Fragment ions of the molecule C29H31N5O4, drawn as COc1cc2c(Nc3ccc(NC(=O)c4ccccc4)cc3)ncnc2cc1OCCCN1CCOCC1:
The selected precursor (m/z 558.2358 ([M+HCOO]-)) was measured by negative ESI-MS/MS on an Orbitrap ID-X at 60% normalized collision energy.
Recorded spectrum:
strong (>30%): 369.0979 [C21H13N4O3-] 341.1029
medium (5-30%): 383.1136 [C22H15N4O3-] 355.1187 371.1133 [C21H15N4O3-] 397.1288 [C23H17N4O3-] 293.0672 370.1055 220.0514 368.0900 307.0827 [C16H11N4O3-] 264.0643
weak (<5%): 353.1025 292.0594 342.1108 323.0915
